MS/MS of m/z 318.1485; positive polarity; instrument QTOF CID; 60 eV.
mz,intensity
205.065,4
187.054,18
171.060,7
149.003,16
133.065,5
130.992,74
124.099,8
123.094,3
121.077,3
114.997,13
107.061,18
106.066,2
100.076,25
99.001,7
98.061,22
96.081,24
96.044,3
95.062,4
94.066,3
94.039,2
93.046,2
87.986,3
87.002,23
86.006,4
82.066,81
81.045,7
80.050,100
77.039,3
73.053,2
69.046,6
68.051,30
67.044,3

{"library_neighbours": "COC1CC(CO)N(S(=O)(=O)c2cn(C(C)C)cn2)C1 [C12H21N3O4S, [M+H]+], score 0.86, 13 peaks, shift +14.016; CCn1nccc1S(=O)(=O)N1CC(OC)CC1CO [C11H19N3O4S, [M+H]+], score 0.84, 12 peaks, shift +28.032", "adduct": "[M+H]+", "neutral_mass": "317.1409", "candidate_formulas": "C13H23N3O4S (+0.9 ppm), C15H24ClNO4 (+5.8 ppm), C9H16F5N7 (+7.8 ppm), C9H25ClN5O3P (+9.0 ppm); 42 CHNOPSFCl formulas within 10 ppm", "formula": "C13H23N3O4S", "fragments": "130.992 C3H3N2O2S+; 100.076 C5H10NO+; 98.061 C5H8NO+; 96.081 C6H10N+; 87.002 C2H3N2S+; 82.066 C5H8N+; 80.050 C5H6N+; 68.051 C4H6N+", "smiles": "C(C(C)C)n1cnc(S(=O)(=O)N2CC(OC)CC2CO)c1"}
